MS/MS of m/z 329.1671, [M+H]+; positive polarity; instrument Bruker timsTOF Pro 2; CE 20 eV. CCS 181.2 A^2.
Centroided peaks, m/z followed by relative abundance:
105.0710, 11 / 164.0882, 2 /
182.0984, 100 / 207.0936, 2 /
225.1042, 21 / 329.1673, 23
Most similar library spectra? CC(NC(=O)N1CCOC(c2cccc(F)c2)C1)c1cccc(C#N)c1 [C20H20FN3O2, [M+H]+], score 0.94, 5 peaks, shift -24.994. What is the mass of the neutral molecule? 328.1587. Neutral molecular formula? C19H21FN2O2. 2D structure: CC(NC(=O)N1CCOC(c2ccc(F)cc2)C1)c1ccccc1.
